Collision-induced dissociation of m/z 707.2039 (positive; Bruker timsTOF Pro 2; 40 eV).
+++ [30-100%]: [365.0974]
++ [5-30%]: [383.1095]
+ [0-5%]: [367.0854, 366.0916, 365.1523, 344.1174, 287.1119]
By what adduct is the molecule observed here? [2M+Na]+. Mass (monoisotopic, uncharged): 342.1072. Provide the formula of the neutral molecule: C15H22N2O3S2.
